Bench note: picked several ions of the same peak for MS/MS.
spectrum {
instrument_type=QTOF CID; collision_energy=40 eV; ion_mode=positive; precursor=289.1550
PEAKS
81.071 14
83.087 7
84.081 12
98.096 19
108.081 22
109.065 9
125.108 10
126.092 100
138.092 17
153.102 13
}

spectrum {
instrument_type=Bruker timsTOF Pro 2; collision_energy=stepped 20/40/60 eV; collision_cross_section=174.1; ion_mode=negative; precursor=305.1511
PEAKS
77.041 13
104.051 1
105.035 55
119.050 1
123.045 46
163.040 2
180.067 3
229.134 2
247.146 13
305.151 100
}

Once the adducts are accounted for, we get 306.1583 from 289.1550 as [M+H-H2O]+; 306.1584 from 305.1511 as [M-H]-.
{"formula": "C16H22N2O4", "fragments": "from the [M+H-H2O]+ precursor, 138.092 C8H12NO+; 126.092 C7H12NO+; 108.081 C7H10N+; 98.096 C6H12N+; 81.071 C6H9+", "smiles": "CC1(C)NC(=O)CCC1NC(=O)COc1ccc(CO)cc1"}
